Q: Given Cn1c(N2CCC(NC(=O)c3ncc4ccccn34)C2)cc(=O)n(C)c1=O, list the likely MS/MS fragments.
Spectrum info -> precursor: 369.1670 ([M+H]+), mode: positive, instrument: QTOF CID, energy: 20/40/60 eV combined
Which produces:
[82.028,7]
[92.050,9]
[117.045,16]
[119.061,24]
[137.072,21]
[145.040,27]
[151.087,12]
[152.082,9]
[168.077,10]
[208.109,34]
[251.114,42]
[369.168,100]
CCS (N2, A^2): 185.3
